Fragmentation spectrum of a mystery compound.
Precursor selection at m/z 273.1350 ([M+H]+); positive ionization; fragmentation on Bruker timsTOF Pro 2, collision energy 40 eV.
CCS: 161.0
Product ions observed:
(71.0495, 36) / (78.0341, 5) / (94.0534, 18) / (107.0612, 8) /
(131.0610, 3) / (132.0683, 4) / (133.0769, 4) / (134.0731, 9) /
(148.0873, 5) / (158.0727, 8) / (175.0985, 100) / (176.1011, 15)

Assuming [M+H]+, subtracting the adduct gives 273.1350 - 1.0073 = 272.1277 Da for the neutral.
Candidates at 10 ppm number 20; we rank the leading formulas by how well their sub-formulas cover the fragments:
C14H16N4O2 +1.5 ppm, 93%
C11H17FN4O3 -2.7 ppm, 45%
C12H21N2O3P -4.6 ppm, 39%
C14H16N4O2 accounts for the largest share of fragment intensity and is selected (+1.5 ppm, RDBE 9).
Explained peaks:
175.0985 C9H11N4+, loss of C5H6O2
158.0727 C9H8N3+, loss of C5H9NO2
148.0873 C8H10N3+, loss of C6H7NO2
134.0731 C7H8N3+, loss of C7H9NO2
78.0341 C5H4N+, loss of C9H13N3O2
71.0495 C4H7O+, loss of C10H10N4O
Result: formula C14H16N4O2, SMILES c1(C)cc(NC(=O)C2CCCO2)n(-c2ccccn2)n1
Why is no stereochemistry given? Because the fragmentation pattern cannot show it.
